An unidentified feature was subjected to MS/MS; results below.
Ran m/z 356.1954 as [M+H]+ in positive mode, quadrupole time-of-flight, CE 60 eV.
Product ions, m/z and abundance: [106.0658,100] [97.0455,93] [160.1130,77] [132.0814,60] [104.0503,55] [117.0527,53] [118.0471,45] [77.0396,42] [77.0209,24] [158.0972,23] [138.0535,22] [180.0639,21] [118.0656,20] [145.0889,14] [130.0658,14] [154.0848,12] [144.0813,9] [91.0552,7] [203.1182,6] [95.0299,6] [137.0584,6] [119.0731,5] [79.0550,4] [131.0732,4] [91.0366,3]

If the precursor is [M+H]+, then M = 356.1954 - 1.0073 = 355.1881 Da.
Accurate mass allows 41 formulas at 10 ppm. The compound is C18H24F3N3O (+2.7 ppm, 7 rings plus double bonds).
Working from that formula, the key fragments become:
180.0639 C7H9F3NO+, loss of C11H16N2
154.0848 C6H11F3N+, loss of C12H14N2O
145.0889 C10H11N+, loss of C8H14F3N2O
144.0813 C10H10N+, loss of C8H15F3N2O
138.0535 C5H7F3N+, loss of C13H18N2O
118.0656 C8H8N+, loss of C10H17F3N2O
118.0471 C5H6F2N+, loss of C13H19FN2O
117.0527 C6H7F2+, loss of C12H18FN3O
77.0209 C3H3F2+, loss of C15H22FN3O
Give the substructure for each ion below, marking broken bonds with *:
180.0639 *C(=O)N1CCC(C(F)(F)F)CC1
154.0848 *N1CCC(C(F)(F)F)CC1
145.0889 *CCN(CC*)c1ccccc1
144.0813 *CCN(CC*)c1ccccc1
The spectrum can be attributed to N-(1-phenylpiperidin-4-yl)-4-(trifluoromethyl)piperidine-1-carboxamide, C18H24F3N3O, O=C(NC1CCN(c2ccccc2)CC1)N1CCC(C(F)(F)F)CC1.
